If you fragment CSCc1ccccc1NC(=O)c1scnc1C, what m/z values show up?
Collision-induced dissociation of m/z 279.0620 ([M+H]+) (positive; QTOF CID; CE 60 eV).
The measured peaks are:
Intense [>30%]: 77.039 [C6H5+],104.049 [C7H6N+],132.045 [C8H6NO+]
Moderate [5-30%]: 70.995,78.034,98.006 [C4H4NS+],100.022 [C4H6NS+],106.066 [C7H8N+],115.054,126.001 [C5H4NOS+],127.055,128.051,128.062,130.066,143.073,144.081
Collision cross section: 163.7
